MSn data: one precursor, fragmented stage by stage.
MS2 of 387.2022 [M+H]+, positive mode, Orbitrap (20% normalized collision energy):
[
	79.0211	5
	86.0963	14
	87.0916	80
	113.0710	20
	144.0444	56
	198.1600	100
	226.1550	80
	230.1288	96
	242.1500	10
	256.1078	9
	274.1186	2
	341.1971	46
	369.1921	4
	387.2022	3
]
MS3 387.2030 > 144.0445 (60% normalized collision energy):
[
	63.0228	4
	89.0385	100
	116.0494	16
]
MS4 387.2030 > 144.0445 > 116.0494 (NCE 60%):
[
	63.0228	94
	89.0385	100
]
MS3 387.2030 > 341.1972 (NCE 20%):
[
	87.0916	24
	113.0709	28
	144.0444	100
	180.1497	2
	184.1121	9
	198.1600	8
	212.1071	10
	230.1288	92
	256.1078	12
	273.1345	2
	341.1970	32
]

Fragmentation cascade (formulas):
C20H27N4O4+ -(C11H21N3O3)-> C9H6NO+ -(CO)-> C8H6N+
C20H27N4O4+ -(CH2O2)-> C19H25N4O2+
formula	C20H26N4O4
smiles	CCC(C)C(NC(=O)N1CCN(C(=O)c2cc3ccccc3[nH]2)CC1)C(=O)O
